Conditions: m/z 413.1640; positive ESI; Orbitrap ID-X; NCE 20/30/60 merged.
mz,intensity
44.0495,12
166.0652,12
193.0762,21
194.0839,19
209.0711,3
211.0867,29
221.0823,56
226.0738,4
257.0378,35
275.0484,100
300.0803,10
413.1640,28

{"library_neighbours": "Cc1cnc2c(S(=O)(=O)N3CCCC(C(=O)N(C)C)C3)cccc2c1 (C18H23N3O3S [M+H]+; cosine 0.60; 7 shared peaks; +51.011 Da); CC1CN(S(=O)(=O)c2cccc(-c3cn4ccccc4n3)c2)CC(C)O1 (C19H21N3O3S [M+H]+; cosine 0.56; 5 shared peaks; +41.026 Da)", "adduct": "[M+H]+", "candidate_formulas": "C21H24N4O3S (-0.5 ppm), C20H32Cl2F2S (-0.6 ppm), C17H27ClF2N2O5 (-2.3 ppm), C13H28F3N2O7P (-4.6 ppm), C12H23F2N8O4P (+4.7 ppm); 79 CHNOPSFCl formulas within 5 ppm", "formula": "C21H24N4O3S", "class": "Phenylbenzimidazoles", "name": "N-CYCLOPENTYL-2-(N-METHYL2-PHENYL-1H-1,3-BENZODIAZOLE-5-SULFONAMIDO)ACETAMIDE", "smiles": "CN(CC(=O)NC1CCCC1)S(=O)(=O)c1ccc2nc(-c3ccccc3)[nH]c2c1"}
